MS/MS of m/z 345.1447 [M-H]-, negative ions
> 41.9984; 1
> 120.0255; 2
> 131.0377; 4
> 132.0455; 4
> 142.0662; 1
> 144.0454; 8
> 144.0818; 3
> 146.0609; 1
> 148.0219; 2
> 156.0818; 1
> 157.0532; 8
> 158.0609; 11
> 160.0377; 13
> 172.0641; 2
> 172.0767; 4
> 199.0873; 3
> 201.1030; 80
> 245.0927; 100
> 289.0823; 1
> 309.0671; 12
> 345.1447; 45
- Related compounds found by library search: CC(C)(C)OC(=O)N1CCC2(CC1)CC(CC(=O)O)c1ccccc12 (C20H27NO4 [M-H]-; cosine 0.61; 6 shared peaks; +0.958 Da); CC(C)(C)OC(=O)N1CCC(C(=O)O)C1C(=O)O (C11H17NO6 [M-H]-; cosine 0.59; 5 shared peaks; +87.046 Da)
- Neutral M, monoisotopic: 346.1529
- What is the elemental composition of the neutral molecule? C18H22N2O5
- Assigned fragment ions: 245.0927 C13H13N2O3-; 201.1030 C12H13N2O-; 158.0609 C10H8NO-; 157.0532 C10H7NO-; 144.0454 C9H6NO-
- Detected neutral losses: C5H8O2 (a Boc group, as isobutene + CO2) to 245.0927
- Anyone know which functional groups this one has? carboxylic acid, lactam, carbamate, benzene ring, piperidine
- Inferred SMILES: CC(C)(C)OC(=O)N1CCC2(CC1)C(=O)Nc1ccc(C(=O)O)cc12
- Instrument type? Orbitrap ID-X, MSn scans merged into one pseudo-MS2
- Energy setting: stepped or merged NCE 20/40/45/60
